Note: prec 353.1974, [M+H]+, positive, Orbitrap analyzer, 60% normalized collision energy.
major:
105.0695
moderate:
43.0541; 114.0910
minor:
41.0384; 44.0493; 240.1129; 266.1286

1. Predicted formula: C20H24N4O2
2. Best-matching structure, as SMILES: Cc1cccc(Cn2c(=O)n(CCNC(=O)C(C)C)c3ncccc32)c1
3. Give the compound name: 2-METHYL-N-(2-{1-[(3-METHYLPHENYL)METHYL]-2-OXO-1H,2H,3H-IMIDAZO[4,5-B]PYRIDIN-3-YL}ETHYL)PROPANAMIDE
